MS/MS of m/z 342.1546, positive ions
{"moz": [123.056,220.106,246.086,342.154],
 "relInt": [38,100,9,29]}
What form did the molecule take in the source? [M+H]+. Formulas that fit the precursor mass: C12H28ClN5S2 (-0.4 ppm), C7H20ClF4N9 (+2.0 ppm), C15H18F3N5O (+2.9 ppm), C16H27Cl2F2N (-4.5 ppm), C14H20FN5O4 (-7.6 ppm); 42 CHNOPSFCl formulas within 10 ppm. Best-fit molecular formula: C15H18F3N5O. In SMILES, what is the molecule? CCc1[nH]ncc1C(=O)N1CCC(c2ncc(C(F)(F)F)[nH]2)CC1. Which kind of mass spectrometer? Bruker timsTOF Pro 2. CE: 20 eV. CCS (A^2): 174.6.
